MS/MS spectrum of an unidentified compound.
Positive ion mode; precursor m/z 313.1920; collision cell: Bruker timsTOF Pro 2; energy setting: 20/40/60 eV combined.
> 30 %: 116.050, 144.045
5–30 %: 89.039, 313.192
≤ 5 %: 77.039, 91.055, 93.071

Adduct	[M+H]+
Formula	C19H24N2O2
Groups	amide; pyridine
Smiles	CCOC1CC(N(C)C(=O)c2cc3ccccn3c2)C12CCC2
